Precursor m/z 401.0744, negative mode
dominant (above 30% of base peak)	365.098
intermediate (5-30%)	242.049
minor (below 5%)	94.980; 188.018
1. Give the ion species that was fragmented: [M+Cl]-
2. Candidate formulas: C17H19FN2O4S (+0.1 ppm), C15H13F3N6O2 (-0.6 ppm), C18H23O4PS (-1.3 ppm), C8H18F4N8S2 (+4.9 ppm); 67 CHNOPSFCl formulas within 5 ppm
3. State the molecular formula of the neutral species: C17H19FN2O4S
4. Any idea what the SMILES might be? COc1cccc(C(=O)NCCS(=O)(=O)NCc2ccc(F)cc2)c1
5. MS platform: Orbitrap ID-X
6. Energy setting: NCE 20%
